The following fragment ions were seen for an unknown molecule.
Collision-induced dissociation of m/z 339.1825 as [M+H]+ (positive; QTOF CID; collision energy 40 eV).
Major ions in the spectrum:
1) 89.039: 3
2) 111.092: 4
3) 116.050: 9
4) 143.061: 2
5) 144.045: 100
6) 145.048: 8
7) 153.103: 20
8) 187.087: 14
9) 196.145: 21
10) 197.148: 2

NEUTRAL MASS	338.1743
FORMULA	C19H22N4O2
SMILES	Cc1nn(C)c(C)c1C1COCCN1C(=O)c1cc2ccccc2[nH]1
